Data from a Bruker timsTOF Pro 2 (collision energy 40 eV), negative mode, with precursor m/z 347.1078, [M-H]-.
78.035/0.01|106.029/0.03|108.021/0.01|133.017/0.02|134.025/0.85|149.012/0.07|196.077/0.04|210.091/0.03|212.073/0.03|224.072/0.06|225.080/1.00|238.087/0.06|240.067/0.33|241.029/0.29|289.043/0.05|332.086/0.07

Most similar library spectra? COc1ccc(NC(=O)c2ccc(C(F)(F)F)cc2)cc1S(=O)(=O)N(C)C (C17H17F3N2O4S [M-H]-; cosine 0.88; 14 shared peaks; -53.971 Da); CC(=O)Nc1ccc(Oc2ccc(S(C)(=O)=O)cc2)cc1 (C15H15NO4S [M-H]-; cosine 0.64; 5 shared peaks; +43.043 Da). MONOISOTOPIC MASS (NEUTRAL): 348.1144. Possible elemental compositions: C17H20N2O4S (+2.0 ppm), C15H22F2N2OS2 (+2.6 ppm), C15H23ClFN2O2P (-5.4 ppm), C19H18F2O4 (-6.4 ppm), C14H24N2O4S2 (-7.7 ppm); 93 CHNOPSFCl formulas within 10 ppm. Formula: C17H20N2O4S. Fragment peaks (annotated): 332.086 C16H16N2O4S-; 241.029 C9H9N2O4S-; 238.087 C15H12NO2-; 225.080 C14H11NO2-; 224.072 C14H10NO2-; 196.077 C13H10NO-. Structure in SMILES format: c1c(NC(=O)c2cccc(C)c2)ccc(OC)c1S(=O)(=O)N(C)C.
